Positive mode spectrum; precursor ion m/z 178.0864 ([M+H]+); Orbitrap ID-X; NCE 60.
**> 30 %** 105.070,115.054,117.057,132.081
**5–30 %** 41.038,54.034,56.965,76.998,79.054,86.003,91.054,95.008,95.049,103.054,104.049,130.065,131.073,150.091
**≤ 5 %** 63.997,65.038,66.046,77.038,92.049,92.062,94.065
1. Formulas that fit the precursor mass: C10H11NO2 (+0.8 ppm)
2. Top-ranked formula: C10H11NO2
3. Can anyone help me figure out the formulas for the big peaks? 150.091 C9H12NO+, 132.081 C9H10N+, 131.073 C9H9N+, 130.065 C9H8N+, 117.057 C8H7N+, 115.054 C9H7+, 104.049 C7H6N+, 103.054 C8H7+
4. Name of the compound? 5,6,7,8-tetrahydroquinoline-2-carboxylic acid
5. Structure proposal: O=C(O)c1ccc2c(n1)CCCC2
